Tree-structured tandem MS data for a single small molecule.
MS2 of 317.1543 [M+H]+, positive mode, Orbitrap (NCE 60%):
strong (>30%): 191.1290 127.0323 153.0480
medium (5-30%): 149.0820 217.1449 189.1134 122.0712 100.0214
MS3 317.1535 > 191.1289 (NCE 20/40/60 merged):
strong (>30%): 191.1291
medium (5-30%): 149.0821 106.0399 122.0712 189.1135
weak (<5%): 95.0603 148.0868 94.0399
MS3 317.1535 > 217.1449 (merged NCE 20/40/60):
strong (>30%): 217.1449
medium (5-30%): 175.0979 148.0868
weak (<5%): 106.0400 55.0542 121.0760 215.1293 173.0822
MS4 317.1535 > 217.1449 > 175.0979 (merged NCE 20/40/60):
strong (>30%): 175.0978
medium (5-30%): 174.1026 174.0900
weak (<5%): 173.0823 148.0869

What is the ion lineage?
C15H21N6S+ -(C5H6N2S)-> C10H15N4+
C15H21N6S+ -(C3H4N2S)-> C12H17N4+ -(C3H6)-> C9H11N4+
Give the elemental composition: C15H20N6S. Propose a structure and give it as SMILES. c1cc(N2CCN(c3nccs3)CC2)nc(N2CCCC2)n1.
